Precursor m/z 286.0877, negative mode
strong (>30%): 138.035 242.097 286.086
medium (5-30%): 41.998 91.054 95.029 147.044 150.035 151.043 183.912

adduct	[M-H]-
candidate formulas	C19H13NO2 (+1.2 ppm), C16H14FNO3 (-2.8 ppm), C7H16F2N5O3P (-3.2 ppm); 19 CHNOPSFCl formulas within 5 ppm
formula	C16H14FNO3
fragments	242.097 C15H13FNO-, 147.044 C9H7O2-, 91.054 C7H7-
neutral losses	CO2 (carbon dioxide) to 242.097
smiles	O=C(NC(Cc1ccccc1)C(=O)O)c1ccc(F)cc1
instrument	Orbitrap ID-X
collision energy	NCE 20%
